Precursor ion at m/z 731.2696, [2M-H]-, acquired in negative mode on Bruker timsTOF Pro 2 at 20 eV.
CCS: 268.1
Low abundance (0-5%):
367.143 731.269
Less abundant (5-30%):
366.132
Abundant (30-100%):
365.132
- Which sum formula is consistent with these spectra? C18H20F2N2O4
